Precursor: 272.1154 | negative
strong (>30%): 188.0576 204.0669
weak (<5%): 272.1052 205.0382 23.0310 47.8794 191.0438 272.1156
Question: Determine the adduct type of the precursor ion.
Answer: [M-H]-
Question: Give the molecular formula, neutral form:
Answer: C13H15N5O2
Question: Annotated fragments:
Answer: 188.0576 C8H6N5O-
Question: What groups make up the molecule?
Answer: amide, alcohol, pyridine
Question: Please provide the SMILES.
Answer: CC1(O)CC(NC(=O)c2ccnc(-n3cncn3)c2)C1
Question: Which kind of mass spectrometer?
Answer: Bruker timsTOF Pro 2
Question: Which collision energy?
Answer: 20 eV
Question: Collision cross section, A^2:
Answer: 176.0
